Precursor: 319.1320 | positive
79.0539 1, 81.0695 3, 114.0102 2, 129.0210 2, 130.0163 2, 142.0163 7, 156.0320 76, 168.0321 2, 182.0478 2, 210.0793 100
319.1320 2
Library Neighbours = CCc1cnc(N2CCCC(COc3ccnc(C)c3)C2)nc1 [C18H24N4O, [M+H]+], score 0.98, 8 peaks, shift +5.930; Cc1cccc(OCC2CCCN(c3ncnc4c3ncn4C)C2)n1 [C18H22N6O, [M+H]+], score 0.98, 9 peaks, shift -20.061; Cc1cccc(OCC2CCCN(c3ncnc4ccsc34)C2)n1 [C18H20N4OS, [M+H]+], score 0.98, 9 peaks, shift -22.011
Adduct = [M+H]+
Formula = C16H19ClN4O
Precursor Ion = C16H20ClN4O+
Groups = pyridine, piperidine, pyrimidine, aryl chloride
Smiles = Cc1cccc(OCC2CCCN(c3ncc(Cl)cn3)C2)n1
Name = 5-chloro-2-(3-{[(6-methylpyridin-2-yl)oxy]methyl}piperidin-1-yl)pyrimidine
Instrument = Orbitrap ID-X
Collision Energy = merged NCE 15/20/60
